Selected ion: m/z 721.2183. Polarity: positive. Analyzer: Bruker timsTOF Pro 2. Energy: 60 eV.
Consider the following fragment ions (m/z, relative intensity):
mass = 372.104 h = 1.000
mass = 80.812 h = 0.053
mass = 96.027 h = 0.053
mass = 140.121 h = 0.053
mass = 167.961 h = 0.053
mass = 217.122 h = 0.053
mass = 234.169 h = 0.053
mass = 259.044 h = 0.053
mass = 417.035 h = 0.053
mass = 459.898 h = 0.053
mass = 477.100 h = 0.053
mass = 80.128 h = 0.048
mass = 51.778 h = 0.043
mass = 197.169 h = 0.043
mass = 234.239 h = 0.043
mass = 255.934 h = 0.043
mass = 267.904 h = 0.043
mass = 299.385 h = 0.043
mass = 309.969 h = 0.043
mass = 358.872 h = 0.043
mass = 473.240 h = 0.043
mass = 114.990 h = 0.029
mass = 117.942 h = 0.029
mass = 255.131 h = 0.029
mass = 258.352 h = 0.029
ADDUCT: [2M+Na]+
FORMULA: C18H20FNO3S
SMILES: CCS(=O)(=O)c1ccc(N2CCOC(c3cccc(F)c3)C2)cc1
